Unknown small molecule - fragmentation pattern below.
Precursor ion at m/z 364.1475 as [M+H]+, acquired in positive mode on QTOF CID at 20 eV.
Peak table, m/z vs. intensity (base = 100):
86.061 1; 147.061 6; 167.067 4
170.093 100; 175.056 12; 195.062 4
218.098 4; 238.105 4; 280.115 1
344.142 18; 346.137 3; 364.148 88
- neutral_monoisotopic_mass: 363.1394
- Best-matching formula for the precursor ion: C18H20F2N3O3+
- What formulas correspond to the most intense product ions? 344.142 C18H19FN3O3+, 238.105 C13H14F2NO+, 195.062 C11H9F2O+, 167.067 C10H9F2+
- Give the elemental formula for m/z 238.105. C13H14F2NO+
- Can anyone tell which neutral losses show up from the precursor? FH (hydrogen fluoride) to 344.142
- Molecular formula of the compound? C18H19F2N3O3
- Count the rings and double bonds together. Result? 10
- Structural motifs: amide, benzene ring, morpholine, aryl fluoride
- 2D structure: Cc1nnc(C2CN(C(=O)C3CC(F)(c4cccc(F)c4)C3)CCO2)o1
